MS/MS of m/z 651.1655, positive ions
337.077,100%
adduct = [2M+Na]+
formula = C14H13F3N2O3
instrument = Bruker timsTOF Pro 2
collision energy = 20/40/60 eV combined
ccs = 232.3
